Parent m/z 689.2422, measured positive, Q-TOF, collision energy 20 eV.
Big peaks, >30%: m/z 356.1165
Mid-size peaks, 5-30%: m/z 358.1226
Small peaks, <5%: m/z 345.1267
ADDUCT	[2M+Na]+
FORMULA	C15H19N5O2S
